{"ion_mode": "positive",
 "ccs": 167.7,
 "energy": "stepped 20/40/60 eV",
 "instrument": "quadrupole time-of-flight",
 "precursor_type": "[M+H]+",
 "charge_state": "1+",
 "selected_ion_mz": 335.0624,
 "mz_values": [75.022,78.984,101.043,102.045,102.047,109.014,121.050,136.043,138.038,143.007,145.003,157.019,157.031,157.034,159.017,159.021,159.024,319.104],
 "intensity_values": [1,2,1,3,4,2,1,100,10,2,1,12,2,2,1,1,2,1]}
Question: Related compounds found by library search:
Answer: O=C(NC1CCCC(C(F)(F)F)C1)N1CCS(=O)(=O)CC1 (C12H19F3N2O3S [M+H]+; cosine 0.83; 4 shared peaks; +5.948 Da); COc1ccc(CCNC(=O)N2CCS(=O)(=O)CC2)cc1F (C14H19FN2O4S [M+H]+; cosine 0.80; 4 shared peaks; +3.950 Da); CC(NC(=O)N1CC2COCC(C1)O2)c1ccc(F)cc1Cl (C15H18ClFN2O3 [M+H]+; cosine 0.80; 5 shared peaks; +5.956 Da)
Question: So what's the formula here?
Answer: C13H16ClFN2O3S
Question: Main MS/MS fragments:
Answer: 136.043 C4H10NO2S+, 102.045 C8H6+
Question: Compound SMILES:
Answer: O=C(NCCc1c(F)cccc1Cl)N1CCS(=O)(=O)CC1
